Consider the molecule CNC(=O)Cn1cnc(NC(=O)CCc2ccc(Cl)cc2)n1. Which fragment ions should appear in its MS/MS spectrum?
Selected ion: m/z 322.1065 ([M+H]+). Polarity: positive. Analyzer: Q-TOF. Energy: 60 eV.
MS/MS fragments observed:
tall [30-100%]:
85.052 97.052 125.016
medium [5-30%]:
70.041 77.039 89.039 99.000 103.055 139.032 149.016
short [0-5%]:
125.046 155.061
